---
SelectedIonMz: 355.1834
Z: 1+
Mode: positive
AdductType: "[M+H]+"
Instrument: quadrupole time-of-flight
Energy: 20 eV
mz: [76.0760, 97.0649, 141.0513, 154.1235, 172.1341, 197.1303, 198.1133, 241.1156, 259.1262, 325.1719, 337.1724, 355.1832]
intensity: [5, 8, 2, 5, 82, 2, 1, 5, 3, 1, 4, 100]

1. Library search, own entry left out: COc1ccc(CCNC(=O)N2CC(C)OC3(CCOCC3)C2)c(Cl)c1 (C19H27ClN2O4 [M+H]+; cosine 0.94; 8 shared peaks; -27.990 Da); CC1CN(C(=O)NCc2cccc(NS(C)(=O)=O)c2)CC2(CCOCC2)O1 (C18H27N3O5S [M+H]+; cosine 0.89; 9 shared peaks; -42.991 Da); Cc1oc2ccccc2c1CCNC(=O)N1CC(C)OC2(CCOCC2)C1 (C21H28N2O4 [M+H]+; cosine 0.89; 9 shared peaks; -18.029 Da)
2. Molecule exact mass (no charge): 354.1755
3. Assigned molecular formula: C18H24F2N2O3
4. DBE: 7
5. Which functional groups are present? urea, benzene ring, morpholine
6. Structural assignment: CC1CN(C(=O)NC(c2ccccc2)C(F)F)CC2(CCOCC2)O1
7. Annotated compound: N-(2,2-difluoro-1-phenylethyl)-2-methyl-1,9-dioxa-4-azaspiro[5.5]undecane-4-carboxamide
